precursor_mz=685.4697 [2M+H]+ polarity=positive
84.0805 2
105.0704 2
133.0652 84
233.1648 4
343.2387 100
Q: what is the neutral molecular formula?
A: C21H30N2O2
Q: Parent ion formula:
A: C42H61N4O4+
Q: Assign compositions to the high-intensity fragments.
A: 343.2387 C21H31N2O2+; 233.1648 C14H21N2O+; 133.0652 C9H9O+
Q: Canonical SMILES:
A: Cc1ccc(C(=O)N2CCC(NC(=O)C3CCCCC3)CC2)c(C)c1
Q: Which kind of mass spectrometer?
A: Bruker timsTOF Pro 2
Q: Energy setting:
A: stepped 20/40/60 eV
Q: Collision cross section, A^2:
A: 286.5
